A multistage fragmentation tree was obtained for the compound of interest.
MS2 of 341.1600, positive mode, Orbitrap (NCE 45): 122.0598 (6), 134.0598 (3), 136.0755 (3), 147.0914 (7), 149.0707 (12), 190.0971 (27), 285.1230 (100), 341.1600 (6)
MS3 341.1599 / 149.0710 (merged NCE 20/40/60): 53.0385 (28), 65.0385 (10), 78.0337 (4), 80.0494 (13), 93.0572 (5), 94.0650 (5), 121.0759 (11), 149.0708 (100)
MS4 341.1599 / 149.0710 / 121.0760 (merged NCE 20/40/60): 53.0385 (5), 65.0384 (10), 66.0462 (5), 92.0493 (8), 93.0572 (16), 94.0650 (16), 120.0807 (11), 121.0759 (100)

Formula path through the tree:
C18H21N4O3+, minus C10H12N2O2 gives C8H9N2O+, minus CO gives C7H9N2+
1. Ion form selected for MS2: [M+H]+
2. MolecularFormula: C18H20N4O3
3. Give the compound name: 2-[2,5-dimethyl-3-(5-methyl-1,3,4-oxadiazol-2-yl)-1H-pyrrol-1-yl]-N-(4-methoxyphenyl)acetamide
4. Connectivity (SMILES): COc1ccc(NC(=O)Cn2c(C)cc(-c3nnc(C)o3)c2C)cc1
